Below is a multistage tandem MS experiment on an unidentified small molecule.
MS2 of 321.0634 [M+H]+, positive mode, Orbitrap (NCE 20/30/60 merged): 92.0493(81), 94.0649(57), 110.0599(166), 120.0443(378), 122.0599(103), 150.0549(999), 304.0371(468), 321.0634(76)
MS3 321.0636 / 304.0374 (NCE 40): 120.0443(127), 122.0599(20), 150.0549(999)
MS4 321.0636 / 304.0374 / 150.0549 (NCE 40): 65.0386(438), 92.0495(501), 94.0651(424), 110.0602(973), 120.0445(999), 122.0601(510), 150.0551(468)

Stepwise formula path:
C15H14ClN2O4+, minus H3N gives C15H11ClNO4+, minus C7H3ClO2 gives C8H8NO2+
1. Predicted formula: C15H13ClN2O4
2. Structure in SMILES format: COC(=O)c1cccnc1COc1ccc(Cl)cc1C(N)=O
